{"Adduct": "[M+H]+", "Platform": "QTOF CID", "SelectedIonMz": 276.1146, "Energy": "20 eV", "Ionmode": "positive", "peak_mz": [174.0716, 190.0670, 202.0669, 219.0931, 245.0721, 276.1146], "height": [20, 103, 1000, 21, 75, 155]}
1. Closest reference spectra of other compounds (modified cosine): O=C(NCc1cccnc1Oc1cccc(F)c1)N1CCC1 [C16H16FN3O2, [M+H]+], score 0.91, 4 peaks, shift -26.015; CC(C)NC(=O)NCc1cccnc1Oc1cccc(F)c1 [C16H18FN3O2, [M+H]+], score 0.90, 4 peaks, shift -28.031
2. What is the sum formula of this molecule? C14H14FN3O2
3. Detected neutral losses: CH5N (methylamine) to 245.0721
4. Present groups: urea; benzene ring; pyridine; aryl fluoride
5. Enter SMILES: c1c(F)cccc1Oc1ncccc1CNC(=O)NC
